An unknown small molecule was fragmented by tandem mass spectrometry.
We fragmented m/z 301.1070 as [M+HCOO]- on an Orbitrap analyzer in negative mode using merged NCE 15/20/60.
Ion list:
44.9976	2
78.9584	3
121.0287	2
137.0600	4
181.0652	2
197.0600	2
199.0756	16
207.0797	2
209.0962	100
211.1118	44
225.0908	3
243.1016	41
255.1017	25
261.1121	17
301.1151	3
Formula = C16H16O3
Smiles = CC(C(=O)O)c1cccc(C(O)c2ccccc2)c1
